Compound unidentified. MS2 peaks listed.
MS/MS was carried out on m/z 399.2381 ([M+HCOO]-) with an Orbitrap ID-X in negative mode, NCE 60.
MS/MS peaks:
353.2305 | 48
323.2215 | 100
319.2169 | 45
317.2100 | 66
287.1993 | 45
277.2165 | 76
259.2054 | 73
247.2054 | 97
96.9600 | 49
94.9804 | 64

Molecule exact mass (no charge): 354.2406. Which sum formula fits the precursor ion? C21H35O7-. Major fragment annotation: 323.2215 C19H31O4-, 277.2165 C18H29O2-, 247.2054 C17H27O-. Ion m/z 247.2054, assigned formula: C17H27O-. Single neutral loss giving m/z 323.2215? C2H4O3. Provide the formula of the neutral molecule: C20H34O5. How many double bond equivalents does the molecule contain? 4. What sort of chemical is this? Diterpenoids. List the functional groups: carboxylic acid, alcohol. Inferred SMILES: CC1CCC2(CO)C(C(=O)O)=CCCC2C1(C)CCC(CO)CCO.
